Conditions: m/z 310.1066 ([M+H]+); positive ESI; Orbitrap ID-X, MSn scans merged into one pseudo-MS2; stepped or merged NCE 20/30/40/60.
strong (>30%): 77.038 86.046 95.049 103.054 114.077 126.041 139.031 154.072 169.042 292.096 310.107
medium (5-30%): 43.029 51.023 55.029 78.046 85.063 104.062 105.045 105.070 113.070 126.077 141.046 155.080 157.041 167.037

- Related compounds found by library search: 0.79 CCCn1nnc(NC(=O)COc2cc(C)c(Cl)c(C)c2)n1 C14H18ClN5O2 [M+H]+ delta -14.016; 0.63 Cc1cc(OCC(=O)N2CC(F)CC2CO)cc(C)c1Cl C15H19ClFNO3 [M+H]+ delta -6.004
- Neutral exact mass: 309.0993
- Which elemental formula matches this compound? C13H16ClN5O2
- Do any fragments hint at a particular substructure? 77.038 = phenyl
- Resolved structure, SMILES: CCn1nnc(NC(=O)COc2cc(C)c(Cl)c(C)c2)n1
- Give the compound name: 2-(4-chloro-3,5-dimethylphenoxy)-N-(2-ethyl-2H-tetrazol-5-yl)acetamide
